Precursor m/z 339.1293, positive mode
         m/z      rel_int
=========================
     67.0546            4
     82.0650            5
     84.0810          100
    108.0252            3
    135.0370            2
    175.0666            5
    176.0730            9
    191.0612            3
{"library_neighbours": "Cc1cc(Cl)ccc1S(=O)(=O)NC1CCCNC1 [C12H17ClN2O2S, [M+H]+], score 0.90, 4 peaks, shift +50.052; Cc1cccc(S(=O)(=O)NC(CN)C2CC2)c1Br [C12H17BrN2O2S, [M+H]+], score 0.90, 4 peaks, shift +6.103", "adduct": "[M+H]+", "neutral_mass": "338.1213", "candidate_formulas": "C15H16F6N2 (+0.8 ppm), C15H19FN4O2S (+2.2 ppm), C14H27ClN2OS2 (-9.8 ppm); 72 CHNOPSFCl formulas within 10 ppm", "formula": "C15H19FN4O2S", "fragments": "175.0666 C10H8FN2+, 84.0810 C5H10N+, 82.0650 C5H8N+, 67.0546 C5H7+", "groups": "secondary amine; sulfonamide; benzene ring; piperidine; pyrazole; aryl fluoride", "smiles": "Cc1cnn(-c2ccc(S(=O)(=O)NC3CCCNC3)cc2F)c1", "instrument": "Bruker timsTOF Pro 2", "collision_energy": "60 eV", "ccs": "184.7"}
